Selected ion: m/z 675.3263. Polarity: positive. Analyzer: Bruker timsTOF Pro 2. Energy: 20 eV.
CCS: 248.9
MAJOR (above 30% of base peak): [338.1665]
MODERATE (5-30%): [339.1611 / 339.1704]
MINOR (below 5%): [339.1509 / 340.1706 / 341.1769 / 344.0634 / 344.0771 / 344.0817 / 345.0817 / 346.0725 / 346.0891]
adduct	[2M+H]+
formula	C20H20FN3O
